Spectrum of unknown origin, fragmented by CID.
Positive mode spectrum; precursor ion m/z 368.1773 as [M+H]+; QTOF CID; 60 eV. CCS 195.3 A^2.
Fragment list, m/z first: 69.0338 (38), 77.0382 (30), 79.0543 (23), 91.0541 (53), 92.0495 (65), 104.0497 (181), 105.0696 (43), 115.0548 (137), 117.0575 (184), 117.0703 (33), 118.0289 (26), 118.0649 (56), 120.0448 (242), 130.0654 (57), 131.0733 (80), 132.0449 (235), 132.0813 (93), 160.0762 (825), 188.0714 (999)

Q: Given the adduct [M+H]+, what is the neutral mass? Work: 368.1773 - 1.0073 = 367.1700 Da.
Taking C21H22FN3O2 from the 61 candidates at 10 ppm (+1.1 ppm error, RDBE 12).
Fragment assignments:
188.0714 C11H10NO2+, loss of C10H13FN2
160.0762 C10H10NO+, loss of C11H13FN2O
132.0449 C8H6NO+, loss of C13H17FN2O
120.0448 C7H6NO+, loss of C14H17FN2O
117.0575 C8H7N+, loss of C13H16FN2O2
115.0548 C9H7+, loss of C12H16FN3O2
104.0497 C7H6N+, loss of C14H17FN2O2
Each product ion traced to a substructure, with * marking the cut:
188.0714 *C(=O)c1ccc(N2CCCC2=O)cc1
160.0762 *c1ccc(N2CCCC2=O)cc1
Record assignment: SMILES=c1ccc(N2CCN(C(=O)c3ccc(N4CCCC4=O)cc3)CC2)c(F)c1; formula=C21H22FN3O2
